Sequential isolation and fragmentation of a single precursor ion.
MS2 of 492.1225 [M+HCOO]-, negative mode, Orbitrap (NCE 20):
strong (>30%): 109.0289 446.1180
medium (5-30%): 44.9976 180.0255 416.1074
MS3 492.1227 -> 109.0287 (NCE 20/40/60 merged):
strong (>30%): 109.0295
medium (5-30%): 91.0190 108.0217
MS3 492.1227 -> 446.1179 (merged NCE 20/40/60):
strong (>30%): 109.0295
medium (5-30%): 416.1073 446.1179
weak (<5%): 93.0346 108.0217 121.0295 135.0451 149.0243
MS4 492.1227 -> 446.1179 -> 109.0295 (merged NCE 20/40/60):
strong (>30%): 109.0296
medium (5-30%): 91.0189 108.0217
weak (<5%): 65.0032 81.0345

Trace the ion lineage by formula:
C25H22N3O6S- -(C19H17N3O4S)-> C6H5O2-
C25H22N3O6S- -(CH2O2)-> C24H20N3O4S- -(C18H15N3O2S)-> C6H5O2-
1. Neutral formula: C24H21N3O4S
2. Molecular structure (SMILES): CCN1C(=O)c2cccnc2Sc2cc(CNC(=O)C3COc4ccccc4O3)ccc21
